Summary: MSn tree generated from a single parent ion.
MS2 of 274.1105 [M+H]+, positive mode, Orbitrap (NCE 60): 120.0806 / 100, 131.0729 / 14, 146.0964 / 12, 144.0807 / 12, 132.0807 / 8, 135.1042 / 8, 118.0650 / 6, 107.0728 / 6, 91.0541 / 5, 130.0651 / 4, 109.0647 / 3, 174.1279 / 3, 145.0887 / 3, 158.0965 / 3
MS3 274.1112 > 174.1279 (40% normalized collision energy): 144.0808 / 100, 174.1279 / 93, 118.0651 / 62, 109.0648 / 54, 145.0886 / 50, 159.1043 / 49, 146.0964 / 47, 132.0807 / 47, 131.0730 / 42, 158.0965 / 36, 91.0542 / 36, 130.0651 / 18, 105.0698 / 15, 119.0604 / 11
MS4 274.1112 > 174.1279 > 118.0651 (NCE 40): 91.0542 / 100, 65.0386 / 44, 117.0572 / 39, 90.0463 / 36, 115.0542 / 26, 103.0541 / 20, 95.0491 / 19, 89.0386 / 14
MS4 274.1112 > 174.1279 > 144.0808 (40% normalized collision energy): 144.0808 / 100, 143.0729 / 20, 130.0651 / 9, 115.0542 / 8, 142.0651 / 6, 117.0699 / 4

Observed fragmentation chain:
C12H20NO4S+ -(H4O4S)-> C12H16N+ -(C4H8)-> C8H8N+
C12H20NO4S+ -(H4O4S)-> C12H16N+ -(C2H6)-> C10H10N+
Write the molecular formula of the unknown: C12H19NO4S. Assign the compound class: Toluenes. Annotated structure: CCN(CC(O)CS(=O)(=O)O)c1cccc(C)c1. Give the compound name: N-Ethyl-N-(2-hydroxy-3-sulfopropyl)-3-toluidine.
